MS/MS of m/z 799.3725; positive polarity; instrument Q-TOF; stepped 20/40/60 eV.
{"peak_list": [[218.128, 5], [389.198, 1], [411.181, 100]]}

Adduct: [2M+Na]+
Formula: C20H25FN4O3
Fragments: 411.181 C20H25FN4NaO3+
Groups: urea, benzene ring, piperidine, aryl fluoride
Smiles: CC(C)c1nc(C2CCN(C(=O)NC3CCOc4ccc(F)cc43)CC2)no1
Name: N-(6-fluoro-3,4-dihydro-2H-1-benzopyran-4-yl)-4-[5-(propan-2-yl)-1,2,4-oxadiazol-3-yl]piperidine-1-carboxamide
